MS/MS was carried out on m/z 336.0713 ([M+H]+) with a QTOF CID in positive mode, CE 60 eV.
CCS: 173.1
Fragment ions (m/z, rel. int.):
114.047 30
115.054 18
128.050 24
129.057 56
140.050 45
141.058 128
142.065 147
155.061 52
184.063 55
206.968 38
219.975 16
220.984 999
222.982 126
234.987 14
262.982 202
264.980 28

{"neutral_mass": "335.0633", "precursor_ion": "C15H19BrN3O+", "fragments": "262.982 C11H8BrN2O+; 220.984 C10H8BrN+; 142.065 C10H8N+", "neutral_losses": "C4H11N (diethylamine) to 262.982", "formula": "C15H18BrN3O", "rdbe": "8", "groups": "urea; benzene ring; pyridine; aryl bromide", "smiles": "CCN(CC)C(=O)NCc1cc2cccnc2cc1Br"}
